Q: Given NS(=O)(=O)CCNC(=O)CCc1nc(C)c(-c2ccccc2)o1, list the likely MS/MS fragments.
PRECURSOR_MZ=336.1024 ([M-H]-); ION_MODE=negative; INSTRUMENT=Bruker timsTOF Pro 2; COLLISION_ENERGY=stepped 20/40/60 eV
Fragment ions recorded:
strong (>30%): 336.103 [C15H18N3O4S-] 79.982 [H2NO2S-] 123.023 [C2H7N2O2S-]
medium (5-30%): 93.997 [CH4NO2S-] 78.974 [HNO2S-] 105.997 [C2H4NO2S-] 61.972 [NOS-] 63.963 [O2S-]
weak (<5%): 229.099 [C13H13N2O2-]
CCS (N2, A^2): 179.7
